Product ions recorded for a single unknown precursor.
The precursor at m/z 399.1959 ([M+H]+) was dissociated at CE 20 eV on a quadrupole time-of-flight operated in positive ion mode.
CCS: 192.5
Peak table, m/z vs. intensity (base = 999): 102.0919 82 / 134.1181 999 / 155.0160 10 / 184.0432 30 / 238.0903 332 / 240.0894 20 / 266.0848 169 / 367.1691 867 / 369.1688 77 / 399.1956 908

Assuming [M+H]+, what neutral mass results? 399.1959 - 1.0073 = 398.1886 Da.
Taking C19H30N2O5S from the 94 candidates at 10 ppm (+2.7 ppm error, RDBE 6).
Diagnostic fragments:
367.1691 C18H27N2O4S+, loss of methanol (CH4O)
266.0848 C13H16NO3S+, loss of C6H15NO2
238.0903 C12H16NO2S+, loss of C7H15NO3
134.1181 C6H16NO2+, loss of C13H15NO3S
102.0919 C5H12NO+, loss of C14H19NO4S
Annotation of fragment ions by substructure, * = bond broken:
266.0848 *C(=O)C1CCCN(S(=O)(=O)c2ccc(C)cc2)C1
238.0903 *C1CCCN(S(=O)(=O)c2ccc(C)cc2)C1
134.1181 *N(CCOC)CCOC
Candidate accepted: COCCN(CCOC)C(=O)C1CCCN(S(=O)(=O)c2ccc(C)cc2)C1, C19H30N2O5S.
